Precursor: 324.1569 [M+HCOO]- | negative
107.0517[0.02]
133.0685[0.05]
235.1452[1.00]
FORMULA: C14H21N3O3
FRAGMENTS: 235.1452 C13H19N2O2-
GROUPS: amide, methoxy, urea, benzene ring
SMILES: COc1ccc(C)cc1C(C)NC(=O)C(C)NC(N)=O
INSTRUMENT: Bruker timsTOF Pro 2
COLLISION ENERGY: 20/40/60 eV combined
CCS: 176.7
